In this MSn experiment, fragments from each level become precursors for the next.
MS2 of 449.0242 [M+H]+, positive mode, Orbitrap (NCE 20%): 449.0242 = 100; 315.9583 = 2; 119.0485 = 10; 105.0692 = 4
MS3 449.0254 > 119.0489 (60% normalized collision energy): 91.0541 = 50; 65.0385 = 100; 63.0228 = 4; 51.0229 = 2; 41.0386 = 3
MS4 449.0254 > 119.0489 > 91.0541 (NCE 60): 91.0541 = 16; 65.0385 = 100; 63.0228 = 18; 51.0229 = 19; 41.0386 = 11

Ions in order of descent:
C20H18IO4+ -(C12H11IO3)-> C8H7O+ -(CO)-> C7H7+
Formula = C20H17IO4
Smiles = c12oc(=O)c(C)c(C)c1ccc(OCC(=O)c1ccc(C)cc1)c2I
